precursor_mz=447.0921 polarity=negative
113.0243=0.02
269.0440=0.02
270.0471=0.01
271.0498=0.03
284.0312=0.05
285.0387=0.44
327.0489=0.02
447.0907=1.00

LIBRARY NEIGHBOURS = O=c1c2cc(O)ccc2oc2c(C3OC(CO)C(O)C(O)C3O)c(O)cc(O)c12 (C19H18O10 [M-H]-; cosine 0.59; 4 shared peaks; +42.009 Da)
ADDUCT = [M-H]-
CANDIDATE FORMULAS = C34H12N2 (-1.5 ppm), C21H20O11 (-2.6 ppm), C16H23ClFN6O2PS (-4.4 ppm); 174 CHNOPSFCl formulas within 5 ppm
FORMULA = C21H20O11
NEUTRAL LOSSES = C6H10O5 (an anhydrohexose) to 285.0387
CLASS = Flavonoid glycosides
NP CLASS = Shikimates and Phenylpropanoids > Flavonoids
SMILES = O=c1c(O)c(-c2ccc(O)cc2)oc2cc(OC3OC(CO)C(O)C(O)C3O)cc(O)c12
REPORTED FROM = Sedum sarmentosum, Maclura pomifera, Maclura cochinchinensis and others
INSTRUMENT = Orbitrap ID-X
COLLISION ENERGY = NCE 20
